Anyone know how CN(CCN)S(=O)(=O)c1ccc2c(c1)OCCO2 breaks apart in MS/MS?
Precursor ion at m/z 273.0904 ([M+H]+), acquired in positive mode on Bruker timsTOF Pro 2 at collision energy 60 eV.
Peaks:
107.013	100
135.045	11
79.018	6
77.039	6
79.054	2
CCS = 165.3
